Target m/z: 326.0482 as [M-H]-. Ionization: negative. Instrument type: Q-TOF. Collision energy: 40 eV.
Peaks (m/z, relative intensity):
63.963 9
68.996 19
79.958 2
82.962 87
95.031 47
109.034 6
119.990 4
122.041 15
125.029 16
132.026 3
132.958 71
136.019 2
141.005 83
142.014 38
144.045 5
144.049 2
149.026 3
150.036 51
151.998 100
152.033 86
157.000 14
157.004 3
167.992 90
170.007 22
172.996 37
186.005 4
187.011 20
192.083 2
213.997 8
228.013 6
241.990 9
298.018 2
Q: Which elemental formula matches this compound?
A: C12H13F4NO3S
Q: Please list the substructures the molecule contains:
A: alcohol, aniline nitrogen, benzene ring, trifluoromethyl, aryl fluoride
Q: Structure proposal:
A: O=S(=O)(c1cc(F)ccc1NCC1(O)CCC1)C(F)(F)F
Q: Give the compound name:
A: 1-{[(4-fluoro-2-trifluoromethanesulfonylphenyl)amino]methyl}cyclobutan-1-ol
